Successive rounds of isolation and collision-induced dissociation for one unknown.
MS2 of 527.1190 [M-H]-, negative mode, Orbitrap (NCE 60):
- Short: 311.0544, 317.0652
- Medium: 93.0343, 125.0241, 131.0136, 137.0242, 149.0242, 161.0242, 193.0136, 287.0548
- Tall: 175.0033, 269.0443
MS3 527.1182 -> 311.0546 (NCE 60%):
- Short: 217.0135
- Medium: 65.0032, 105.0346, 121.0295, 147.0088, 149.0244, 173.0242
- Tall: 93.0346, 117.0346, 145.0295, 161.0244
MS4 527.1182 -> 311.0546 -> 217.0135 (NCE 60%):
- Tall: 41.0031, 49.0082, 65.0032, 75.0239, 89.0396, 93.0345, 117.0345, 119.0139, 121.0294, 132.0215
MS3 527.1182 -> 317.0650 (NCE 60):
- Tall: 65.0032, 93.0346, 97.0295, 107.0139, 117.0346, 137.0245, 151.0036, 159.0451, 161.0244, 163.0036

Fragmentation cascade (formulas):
C26H23O12- -(C9H12O6)-> C17H11O6- -(C6H6O)-> C11H5O5-
C26H23O12- -(C10H10O5)-> C16H13O7-
Formula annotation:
C26H24O12
Write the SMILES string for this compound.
O=C(OC1C(c2c(O)cc(O)c(C(=O)c3ccc(O)cc3)c2O)OC(CO)C(O)C1O)c1ccc(O)cc1
What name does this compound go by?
3-[2-O-(4-Hydroxybenzoyl)-beta-D-glucopyranosyl]-2,4,4',6-tetrahydroxybenzophenone
